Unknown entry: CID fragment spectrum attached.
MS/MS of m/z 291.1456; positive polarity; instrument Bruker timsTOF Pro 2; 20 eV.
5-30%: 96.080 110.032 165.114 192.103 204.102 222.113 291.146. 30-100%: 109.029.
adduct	[M+H]+
formula	C14H18N4O3
smiles	Cc1occc1C(=O)N1CCCC(O)(Cn2ccnn2)C1
